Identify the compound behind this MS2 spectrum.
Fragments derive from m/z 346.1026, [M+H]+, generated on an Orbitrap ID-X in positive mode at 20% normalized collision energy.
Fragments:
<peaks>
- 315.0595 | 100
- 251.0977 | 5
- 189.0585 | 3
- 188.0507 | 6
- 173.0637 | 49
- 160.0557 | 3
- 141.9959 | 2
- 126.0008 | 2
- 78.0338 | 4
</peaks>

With [M+H]+ as the ion type, we get M = 346.1026 - 1.0073 = 345.0953.
Exam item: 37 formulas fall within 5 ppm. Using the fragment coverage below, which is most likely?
C9H18ClF2N7OS +0.9 ppm, 100%
C14H17F2N3O3S -1.6 ppm, 100%
C17H16FN3O2S +1.7 ppm, 100%
Coverage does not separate C17H16FN3O2S from C14H17F2N3O3S; the formula is C17H16FN3O2S (+1.7 ppm, RDBE 11).
Working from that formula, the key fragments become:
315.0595 C16H12FN2O2S+, loss of methylamine (CH5N)
160.0557 C10H7FN+, loss of C7H10N2O2S
78.0338 C5H4N+, loss of C12H13FN2O2S
Answer: Vonoprazan; C17H16FN3O2S; CNCc1cc(-c2ccccc2F)n(S(=O)(=O)c2cccnc2)c1
Based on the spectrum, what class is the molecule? Pyrroles / Substituted pyrroles
